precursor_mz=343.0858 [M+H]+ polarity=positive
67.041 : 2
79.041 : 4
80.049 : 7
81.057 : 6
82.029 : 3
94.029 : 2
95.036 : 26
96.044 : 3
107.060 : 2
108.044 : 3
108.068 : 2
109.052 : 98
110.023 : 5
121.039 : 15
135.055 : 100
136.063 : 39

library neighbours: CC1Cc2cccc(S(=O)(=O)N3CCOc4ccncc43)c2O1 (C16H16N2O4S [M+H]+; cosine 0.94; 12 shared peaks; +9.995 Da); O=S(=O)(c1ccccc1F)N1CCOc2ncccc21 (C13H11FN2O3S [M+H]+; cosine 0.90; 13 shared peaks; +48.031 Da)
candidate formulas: C16H14N4O3S (-0.4 ppm), C14H16FN2O5P (+1.3 ppm), C13H15FN4O4S (-3.7 ppm); 50 CHNOPSFCl formulas within 5 ppm
formula: C16H14N4O3S
fragments: 136.063 C7H8N2O+, 135.055 C7H7N2O+, 121.039 C6H5N2O+, 81.057 C5H7N+, 80.049 C5H6N+
smiles: O=S(=O)(c1cnn(-c2ccccc2)c1)N1CCOc2ccncc21
instrument: Orbitrap ID-X
collision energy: NCE 60%
